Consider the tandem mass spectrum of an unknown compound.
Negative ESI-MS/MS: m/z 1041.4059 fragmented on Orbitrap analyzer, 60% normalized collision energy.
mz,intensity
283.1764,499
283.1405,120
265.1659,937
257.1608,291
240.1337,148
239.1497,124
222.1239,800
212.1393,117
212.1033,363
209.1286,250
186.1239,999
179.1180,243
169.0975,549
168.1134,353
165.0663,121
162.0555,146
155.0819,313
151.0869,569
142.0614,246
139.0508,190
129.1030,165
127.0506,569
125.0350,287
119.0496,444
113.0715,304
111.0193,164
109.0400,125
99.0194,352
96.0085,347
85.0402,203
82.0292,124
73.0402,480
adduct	[M+Cl]-
neutral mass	1006.4365
precursor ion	C43H66ClN12O12S2-
fragments	186.1239 C8H16N3O2-; 99.0194 C3H3N2O2-; 85.0402 C3H5N2O-; 73.0402 C2H5N2O-
formula	C43H66N12O12S2
rdbe	17
class	Amino acids, peptides, and analogues
np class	Amino acids and Peptides > Oligopeptides
groups	amide, lactam, phenol, primary amine, benzene ring, pyrrolidine
smiles	CCC(C)C1NC(=O)C(Cc2ccc(O)cc2)NC(=O)C(N)CSSCC(C(=O)N2CCCC2C(=O)NC(CC(C)C)C(=O)NCC(N)=O)NC(=O)C(CC(N)=O)NC(=O)C(CCC(N)=O)NC1=O
name	oxystin
reported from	Oxystelma esculentum
